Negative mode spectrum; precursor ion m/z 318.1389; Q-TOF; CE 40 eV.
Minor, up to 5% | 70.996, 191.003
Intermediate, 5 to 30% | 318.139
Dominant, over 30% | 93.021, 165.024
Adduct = [M-H]-
Formula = C15H21N5OS
Fragments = 165.024 C6H5N4S-
Groups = amide, thiazole
Smiles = CC1CCCC(C)C1NC(=O)Cc1csc(-c2nnc[nH]2)n1
